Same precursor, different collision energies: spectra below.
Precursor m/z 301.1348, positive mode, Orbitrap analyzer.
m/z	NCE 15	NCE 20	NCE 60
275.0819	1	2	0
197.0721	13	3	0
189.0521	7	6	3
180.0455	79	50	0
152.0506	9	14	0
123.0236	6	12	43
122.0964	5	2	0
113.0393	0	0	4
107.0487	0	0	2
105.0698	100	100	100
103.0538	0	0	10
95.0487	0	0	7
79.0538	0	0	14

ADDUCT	[M+H]+
FRAGMENTS	197.0721 C9H10FN2O2+; 180.0455 C9H7FNO2+; 152.0506 C8H7FNO+; 123.0236 C7H4FO+; 105.0698 C8H9+; 79.0538 C6H7+
FORMULA	C17H17FN2O2
SMILES	CC(NC(=O)CNC(=O)c1cccc(F)c1)c1ccccc1
